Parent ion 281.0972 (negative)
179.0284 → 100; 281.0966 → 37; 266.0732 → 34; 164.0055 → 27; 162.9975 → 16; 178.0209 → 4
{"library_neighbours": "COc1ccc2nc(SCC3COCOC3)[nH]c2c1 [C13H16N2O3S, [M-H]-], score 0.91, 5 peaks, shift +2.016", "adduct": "[M-H]-", "formula": "C13H18N2O3S", "fragments": "266.0732 C12H14N2O3S-; 179.0284 C8H7N2OS-; 178.0209 C8H6N2OS-; 164.0055 C7H4N2OS-; 162.9975 C7H3N2OS-", "smiles": "COc1ccc2nc(SCCC(OC)OC)[nH]c2c1", "instrument": "Bruker timsTOF Pro 2", "collision_energy": "20 eV", "ccs": "166.4"}
